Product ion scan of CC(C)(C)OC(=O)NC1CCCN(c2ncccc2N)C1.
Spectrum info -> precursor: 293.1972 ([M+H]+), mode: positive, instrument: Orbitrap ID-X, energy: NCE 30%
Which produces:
strong (>30%): 176.118 193.145
medium (5-30%): 237.135
weak (<5%): 57.070
